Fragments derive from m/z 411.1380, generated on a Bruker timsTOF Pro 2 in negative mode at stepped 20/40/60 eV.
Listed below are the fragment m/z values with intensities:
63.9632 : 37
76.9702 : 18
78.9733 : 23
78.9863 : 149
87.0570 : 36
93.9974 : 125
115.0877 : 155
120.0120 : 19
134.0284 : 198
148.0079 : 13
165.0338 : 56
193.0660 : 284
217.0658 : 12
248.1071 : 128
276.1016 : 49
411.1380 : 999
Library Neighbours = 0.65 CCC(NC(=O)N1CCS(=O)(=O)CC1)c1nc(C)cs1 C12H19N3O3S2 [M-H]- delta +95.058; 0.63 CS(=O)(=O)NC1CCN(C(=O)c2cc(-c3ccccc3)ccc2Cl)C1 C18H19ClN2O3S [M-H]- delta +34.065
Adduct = [M-H]-
Neutral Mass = 412.1450
Formula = C14H28N4O6S2
Smiles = CC(NS(C)(=O)=O)C(=O)NC1CC(N(C)C(=O)C(C)(C)NS(C)(=O)=O)C1
